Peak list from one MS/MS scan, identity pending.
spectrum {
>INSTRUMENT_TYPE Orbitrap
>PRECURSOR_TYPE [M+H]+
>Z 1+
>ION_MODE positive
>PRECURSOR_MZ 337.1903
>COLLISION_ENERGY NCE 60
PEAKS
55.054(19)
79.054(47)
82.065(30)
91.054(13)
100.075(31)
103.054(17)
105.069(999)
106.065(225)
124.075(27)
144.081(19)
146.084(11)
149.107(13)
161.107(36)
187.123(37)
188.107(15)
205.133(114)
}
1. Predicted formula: C21H24N2O2
2. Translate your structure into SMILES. Cc1cccc(CC(=O)Nc2ccc(C)c(N3CCCCC3=O)c2)c1
